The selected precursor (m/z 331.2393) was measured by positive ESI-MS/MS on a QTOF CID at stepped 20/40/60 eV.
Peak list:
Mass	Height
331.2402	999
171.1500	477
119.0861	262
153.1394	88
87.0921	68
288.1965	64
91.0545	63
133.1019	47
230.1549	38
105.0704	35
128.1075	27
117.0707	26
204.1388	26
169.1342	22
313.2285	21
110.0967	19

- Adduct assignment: [M+H]+
- Can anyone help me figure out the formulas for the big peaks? 288.1965 C18H26NO2+; 171.1500 C9H19N2O+; 153.1394 C9H17N2+; 119.0861 C9H11+; 87.0921 C4H11N2+
- Annotation, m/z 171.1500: C9H19N2O+
- Neutral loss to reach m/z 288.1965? C2H5N
- Give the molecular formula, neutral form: C20H30N2O2
- What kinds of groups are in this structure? amide, alcohol, tertiary amine, benzene ring, piperazine
- Name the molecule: 3-(4-ethylphenyl)-1-[4-(2-hydroxycyclopentyl)piperazin-1-yl]propan-1-one
- Which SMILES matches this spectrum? CCc1ccc(CCC(=O)N2CCN(C3CCCC3O)CC2)cc1
